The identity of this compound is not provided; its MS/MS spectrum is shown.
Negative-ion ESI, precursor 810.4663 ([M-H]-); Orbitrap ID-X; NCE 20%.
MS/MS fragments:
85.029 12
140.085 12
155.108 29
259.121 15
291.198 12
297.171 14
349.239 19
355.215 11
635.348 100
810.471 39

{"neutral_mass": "811.4731", "precursor_ion": "C43H64N5O10-", "fragments": "259.121 C13H15N4O2-, 140.085 C8H12O2-, 85.029 C4H5O2-", "formula": "C43H65N5O10", "rdbe": "14", "class": "Carbohydrates and carbohydrate conjugates", "groups": "lactone, ketone, alcohol, methoxy, tertiary amine, carbamate, pyridine", "smiles": "CCC1OC(=O)C(C)C(=O)C(C)C(OC2OC(C)CC(N(C)C)C2O)C(C)(OC)CC(C)C(=O)C(C)C2N(CCCCn3cnc(-c4cccnc4)c3)C(=O)OC12C", "name": "Telithromycin"}
